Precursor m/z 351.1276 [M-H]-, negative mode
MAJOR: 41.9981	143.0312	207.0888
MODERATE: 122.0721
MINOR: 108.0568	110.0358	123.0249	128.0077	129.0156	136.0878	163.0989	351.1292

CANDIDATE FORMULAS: C8H20ClF3N8O2 (-0.3 ppm), C16H18F2N4O3 (+0.5 ppm), C12H25N4O4PS (+4.2 ppm); 40 CHNOPSFCl formulas within 5 ppm
FORMULA: C16H18F2N4O3
FRAGMENTS: 207.0888 C9H11N4O2-, 143.0312 C7H5F2O-, 123.0249 C7H4FO-, 122.0721 C6H8N3-, 41.9981 CNO-
RDBE: 9
NAME: 2,6-difluoro-3-methoxy-N-{[(2R,5S)-5-(3-methyl-1H-1,2,4-triazol-5-yl)oxolan-2-yl]methyl}benzamide
SMILES: c1(OC)ccc(F)c(C(=O)NCC2CCC(c3n[nH]c(C)n3)O2)c1F
INSTRUMENT: Orbitrap ID-X
COLLISION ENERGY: NCE 30
